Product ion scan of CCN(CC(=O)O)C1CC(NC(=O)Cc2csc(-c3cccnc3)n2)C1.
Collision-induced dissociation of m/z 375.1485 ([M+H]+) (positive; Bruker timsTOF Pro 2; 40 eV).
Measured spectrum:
- 82.066; 3 C5H8N+
- 156.103; 22 C8H14NO2+
- 175.033; 63 C9H7N2S+
- 202.044; 3 C10H8N3S+
- 203.028; 100 C10H7N2OS+
- 254.076; 4 C14H12N3S+
- 255.060; 5 C14H11N2OS+
- 272.086; 4 C14H14N3OS+
CCS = 184.5
